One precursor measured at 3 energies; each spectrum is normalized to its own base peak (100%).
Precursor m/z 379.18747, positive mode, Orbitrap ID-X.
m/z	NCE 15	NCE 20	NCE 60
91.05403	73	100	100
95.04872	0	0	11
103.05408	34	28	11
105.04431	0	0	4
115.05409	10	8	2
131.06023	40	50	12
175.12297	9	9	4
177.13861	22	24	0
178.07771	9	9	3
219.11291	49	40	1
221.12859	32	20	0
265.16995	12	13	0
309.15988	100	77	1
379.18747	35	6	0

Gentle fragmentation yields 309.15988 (C19H21N2O2+) as the main ion, while stronger fragmentation makes 91.05403 (C7H7+) the main ion.
{"adduct": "[M+H]+", "formula": "C20H22N6O2", "smiles": "O=C(OCc1ccccc1)N1CCN(C(c2ccccc2)c2nn[nH]n2)CC1"}
